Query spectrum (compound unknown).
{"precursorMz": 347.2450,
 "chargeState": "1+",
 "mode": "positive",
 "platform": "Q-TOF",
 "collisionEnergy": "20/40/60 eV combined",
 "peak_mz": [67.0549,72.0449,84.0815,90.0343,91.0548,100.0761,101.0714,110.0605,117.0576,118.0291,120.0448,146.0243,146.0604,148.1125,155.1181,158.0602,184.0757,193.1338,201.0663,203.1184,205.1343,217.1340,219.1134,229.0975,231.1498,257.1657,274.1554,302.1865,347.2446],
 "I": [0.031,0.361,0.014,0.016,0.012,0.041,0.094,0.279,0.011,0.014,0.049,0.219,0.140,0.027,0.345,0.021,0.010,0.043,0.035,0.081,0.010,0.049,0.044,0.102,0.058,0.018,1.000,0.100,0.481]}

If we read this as [M+H]+, the neutral should be 347.2450 - 1.0073 = 346.2377 Da.
Filtering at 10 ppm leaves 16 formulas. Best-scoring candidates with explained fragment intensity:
C12H30N10S +0.5 ppm, 40%
C19H30N4O2 +2.4 ppm, 82%
C9H28F2N10O2 +3.6 ppm, 45%
C14H31ClN8 +4.9 ppm, 48%
The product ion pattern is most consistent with C19H30N4O2 (mass error +2.4 ppm, RDBE 7).
Can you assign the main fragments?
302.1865 C17H24N3O2+, loss of dimethylamine or ethylamine (C2H7N)
274.1554 C15H20N3O2+, loss of diethylamine (C4H11N)
229.0975 C13H13N2O2+, loss of C6H18N2
155.1181 C8H15N2O+, loss of C11H16N2O
146.0604 C9H8NO+, loss of C10H23N3O
110.0605 C6H8NO+, loss of C13H23N3O
72.0449 C3H6NO+, loss of C16H25N3O
Which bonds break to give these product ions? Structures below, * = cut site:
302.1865 *C(=O)N1CCC(Nc2ccc(C(=O)N(CC)CC)cc2)CC1
274.1554 *C(=O)c1ccc(NC2CCN(C(=O)N(C)C)CC2)cc1
229.0975 *C(=O)c1ccc(NC2CCN(C(*)=O)CC2)cc1
155.1181 *C1CCN(C(=O)N(C)C)CC1
Final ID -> CCN(CC)C(=O)c1ccc(NC2CCN(C(=O)N(C)C)CC2)cc1 | C19H30N4O2
